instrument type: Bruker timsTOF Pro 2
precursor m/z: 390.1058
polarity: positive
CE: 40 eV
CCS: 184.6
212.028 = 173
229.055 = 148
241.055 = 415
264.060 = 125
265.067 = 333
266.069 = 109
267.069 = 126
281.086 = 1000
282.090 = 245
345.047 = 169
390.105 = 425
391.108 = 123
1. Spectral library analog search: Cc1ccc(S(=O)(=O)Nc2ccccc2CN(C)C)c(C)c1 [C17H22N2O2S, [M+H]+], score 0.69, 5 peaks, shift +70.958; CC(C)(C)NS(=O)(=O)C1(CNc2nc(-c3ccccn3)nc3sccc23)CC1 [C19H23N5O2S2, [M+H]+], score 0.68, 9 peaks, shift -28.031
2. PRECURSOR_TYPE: [M+H]+
3. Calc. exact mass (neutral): 389.0980
4. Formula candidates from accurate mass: C11H25Cl2N7S2 (-1.2 ppm), C17H19N5O2S2 (+1.3 ppm), C12H25FN3O4PS2 (-5.9 ppm), C18H22Cl2FNO3 (+6.3 ppm), C17H11F4N7 (-6.9 ppm); 157 CHNOPSFCl formulas within 10 ppm
5. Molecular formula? C17H19N5O2S2
6. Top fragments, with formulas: 281.086 C15H13N4S+; 241.055 C12H9N4S+; 212.028 C11H6N3S+
7. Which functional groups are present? sulfonamide, pyridine, thiophene, pyrimidine
8. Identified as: N,N-dimethyl-1-({[2-(pyridin-2-yl)thieno[2,3-d]pyrimidin-4-yl]amino}methyl)cyclopropane-1-sulfonamide
9. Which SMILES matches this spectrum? CN(C)S(=O)(=O)C1(CNc2nc(-c3ccccn3)nc3sccc23)CC1
